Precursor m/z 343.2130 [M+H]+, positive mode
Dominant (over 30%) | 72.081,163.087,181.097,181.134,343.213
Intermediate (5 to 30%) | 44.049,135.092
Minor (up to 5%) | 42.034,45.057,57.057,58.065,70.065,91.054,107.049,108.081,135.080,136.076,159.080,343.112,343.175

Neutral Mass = 342.2056
Candidate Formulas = C11H28ClFN8O (-0.4 ppm), C19H26N4O2 (+0.4 ppm), C14H29F3N4S (-2.3 ppm), C16H27FN4O3 (-2.9 ppm), C14H26F4N4O (+4.2 ppm); 20 CHNOPSFCl formulas within 5 ppm
Formula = C19H26N4O2
Fragments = 181.134 C10H17N2O+, 163.087 C9H11N2O+, 135.092 C8H11N2+, 72.081 C4H10N+, 44.049 C2H6N+
Diagnostic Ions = 58.065 = dimethyliminium
Smiles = c1(OCCN(C)C)ccc(NC(=O)c2n[nH]c3c2CCCCC3)cc1
Instrument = Orbitrap ID-X
Collision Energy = stepped or merged NCE 20/30/45/60
